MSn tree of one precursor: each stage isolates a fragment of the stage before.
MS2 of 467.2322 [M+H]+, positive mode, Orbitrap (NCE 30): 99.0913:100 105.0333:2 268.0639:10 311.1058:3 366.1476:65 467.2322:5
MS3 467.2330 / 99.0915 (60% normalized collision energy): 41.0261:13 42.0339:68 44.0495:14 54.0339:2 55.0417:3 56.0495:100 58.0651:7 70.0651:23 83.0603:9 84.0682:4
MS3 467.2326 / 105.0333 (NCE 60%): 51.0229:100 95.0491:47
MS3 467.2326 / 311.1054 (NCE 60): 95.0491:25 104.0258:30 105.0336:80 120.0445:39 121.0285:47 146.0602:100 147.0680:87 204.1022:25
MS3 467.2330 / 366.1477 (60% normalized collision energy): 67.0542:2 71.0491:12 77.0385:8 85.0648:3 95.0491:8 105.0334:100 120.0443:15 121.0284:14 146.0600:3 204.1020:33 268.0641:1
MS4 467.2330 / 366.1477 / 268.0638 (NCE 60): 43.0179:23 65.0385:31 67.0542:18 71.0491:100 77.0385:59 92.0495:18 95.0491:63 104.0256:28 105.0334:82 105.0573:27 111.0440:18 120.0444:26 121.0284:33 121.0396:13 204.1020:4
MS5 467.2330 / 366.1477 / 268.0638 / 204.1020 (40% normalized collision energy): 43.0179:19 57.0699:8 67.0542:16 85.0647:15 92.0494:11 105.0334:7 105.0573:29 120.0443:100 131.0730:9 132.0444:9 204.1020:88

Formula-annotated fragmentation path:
C22H35N4O5S+, minus C17H24N2O5S gives C5H11N2+
C22H35N4O5S+, minus C15H30N4O4S gives C7H5O+
C22H35N4O5S+, minus C8H16N2O gives C14H19N2O4S+
C22H35N4O5S+, minus C5H11NO gives C17H24N3O4S+, minus C5H10N2 gives C12H14NO4S+
Composition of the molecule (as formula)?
C22H34N4O5S
Identify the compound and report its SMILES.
CCC(C)NC(=O)CN1CCN(C(=O)c2ccc(S(=O)(=O)NCC3CCCO3)cc2)CC1
